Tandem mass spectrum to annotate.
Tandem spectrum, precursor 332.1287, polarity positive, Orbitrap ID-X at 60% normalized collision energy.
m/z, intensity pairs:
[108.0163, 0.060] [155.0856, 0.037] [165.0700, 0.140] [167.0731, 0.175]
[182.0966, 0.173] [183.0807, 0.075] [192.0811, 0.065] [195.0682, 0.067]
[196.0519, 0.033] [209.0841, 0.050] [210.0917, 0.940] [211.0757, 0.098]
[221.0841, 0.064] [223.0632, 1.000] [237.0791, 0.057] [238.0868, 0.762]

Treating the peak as [M+H]+ leaves a neutral of 332.1287 - 1.0073 = 331.1214 Da.
The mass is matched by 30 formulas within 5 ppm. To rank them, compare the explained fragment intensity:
C18H18FNO4 -1.7 ppm, 98%
C21H17NO3 +1.8 ppm, 98%
C11H15F2N7O3 +3.0 ppm, 98%
C16H18ClN5O +4.3 ppm, 98%
Tied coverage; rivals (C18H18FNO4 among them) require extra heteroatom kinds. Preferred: C21H17NO3, +1.8 ppm, RDBE 14.
Here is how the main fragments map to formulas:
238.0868 C15H12NO2+, loss of C6H6O
223.0632 C14H9NO2+, loss of C7H9O
210.0917 C14H12NO+, loss of C7H6O2
182.0966 C13H12N+, loss of C8H6O3
165.0700 C13H9+, loss of C8H9NO3
The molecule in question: BHPI (C21H17NO3), SMILES Oc1ccc(C2(c3ccc(O)cc3)C(=O)Nc3c(C)cccc32)cc1.
